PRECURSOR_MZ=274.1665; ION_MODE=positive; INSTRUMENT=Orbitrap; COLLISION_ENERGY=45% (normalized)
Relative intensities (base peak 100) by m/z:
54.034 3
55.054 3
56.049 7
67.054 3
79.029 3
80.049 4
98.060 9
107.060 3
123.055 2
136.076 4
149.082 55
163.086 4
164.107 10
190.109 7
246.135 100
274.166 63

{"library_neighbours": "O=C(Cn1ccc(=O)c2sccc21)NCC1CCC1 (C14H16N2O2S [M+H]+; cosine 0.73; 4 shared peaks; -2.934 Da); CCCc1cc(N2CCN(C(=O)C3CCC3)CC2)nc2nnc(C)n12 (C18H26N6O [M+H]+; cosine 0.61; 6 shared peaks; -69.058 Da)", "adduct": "[M+H]+", "formula": "C14H19N5O", "fragments": "246.135 C12H16N5O+, 190.109 C9H12N5+, 149.082 C7H9N4+, 98.060 C5H8NO+, 80.049 C5H6N+, 56.049 C3H6N+, 55.054 C4H7+, 54.034 C3H4N+", "neutral_losses": "C2H4 (ethylene) to 246.135", "rdbe": "8", "smiles": "C(C)c1nnc2ccc(N3CCOC4(CCC4)C3)nn12"}
